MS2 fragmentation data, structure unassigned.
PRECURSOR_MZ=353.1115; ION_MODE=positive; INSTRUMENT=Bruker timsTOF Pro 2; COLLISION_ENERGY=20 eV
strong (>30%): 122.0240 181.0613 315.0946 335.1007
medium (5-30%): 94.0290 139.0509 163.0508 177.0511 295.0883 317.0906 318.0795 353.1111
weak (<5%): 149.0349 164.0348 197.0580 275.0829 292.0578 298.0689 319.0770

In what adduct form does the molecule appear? [M+H]+. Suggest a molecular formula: C17H15F3N2O3. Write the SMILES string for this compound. O=C(c1cccc(=O)[nH]1)N1CC(O)CC1c1cccc(C(F)(F)F)c1.
